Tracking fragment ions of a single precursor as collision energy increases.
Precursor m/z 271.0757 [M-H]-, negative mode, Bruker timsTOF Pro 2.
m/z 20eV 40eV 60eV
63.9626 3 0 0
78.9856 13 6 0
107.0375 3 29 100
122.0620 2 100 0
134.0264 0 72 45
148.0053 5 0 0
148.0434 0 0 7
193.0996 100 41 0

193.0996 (C10H13N2O2-) dominates at low energy and 107.0375 (C6H5NO-) at high energy.
Fragments	193.0996 C10H13N2O2-, 134.0264 C7H4NO2-, 122.0620 C7H8NO-, 107.0375 C6H5NO-, 78.9856 CH3O2S-
Formula	C11H16N2O4S
Smiles	COc1cccc(NC(=O)CN(C)S(C)(=O)=O)c1
